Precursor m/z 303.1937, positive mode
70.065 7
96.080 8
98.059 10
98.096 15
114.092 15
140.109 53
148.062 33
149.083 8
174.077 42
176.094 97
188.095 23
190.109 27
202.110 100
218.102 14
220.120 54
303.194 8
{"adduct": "[M+H]+", "formula": "C15H22N6O", "fragments": "220.120 C10H14N5O+, 202.110 C10H12N5+, 176.094 C8H10N5+, 174.077 C8H8N5+, 140.109 C8H14NO+", "smiles": "C1C(CNc2ncnc3c2ncn3CC)OCCN1C1CC1", "instrument": "Bruker timsTOF Pro 2", "collision_energy": "40 eV", "ccs": "174.1"}
